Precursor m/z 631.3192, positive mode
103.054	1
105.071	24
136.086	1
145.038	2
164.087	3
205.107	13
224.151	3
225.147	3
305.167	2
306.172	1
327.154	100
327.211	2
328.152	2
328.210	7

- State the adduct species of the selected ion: [2M+Na]+
- What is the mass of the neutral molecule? 304.1648
- What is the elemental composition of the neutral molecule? C14H20N6O2
- Structure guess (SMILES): CCc1cc(C(=O)N2CC(OC)CC2c2nc(C)n[nH]2)[nH]n1
- Instrument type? Bruker timsTOF Pro 2
- CE: 60 eV
- CCS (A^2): 252.9
